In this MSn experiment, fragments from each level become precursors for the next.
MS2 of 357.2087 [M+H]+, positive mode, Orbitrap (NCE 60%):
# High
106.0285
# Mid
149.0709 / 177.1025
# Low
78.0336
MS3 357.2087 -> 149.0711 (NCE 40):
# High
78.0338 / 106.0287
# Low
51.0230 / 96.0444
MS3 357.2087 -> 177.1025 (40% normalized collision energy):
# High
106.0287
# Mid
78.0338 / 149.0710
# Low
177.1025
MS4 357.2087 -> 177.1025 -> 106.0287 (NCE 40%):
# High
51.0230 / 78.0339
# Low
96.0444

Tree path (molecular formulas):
C20H26FN4O+ -(C12H17FN2)-> C8H9N2O+
C20H26FN4O+ -(C10H13FN2)-> C10H13N2O+ -(C4H9N)-> C6H4NO+
FORMULA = C20H25FN4O
CLASS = Diazinanes / Piperazines
SMILES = CC(CCN1CCN(c2ccc(F)cc2)CC1)NC(=O)c1cccnc1
NAME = Niaprazine
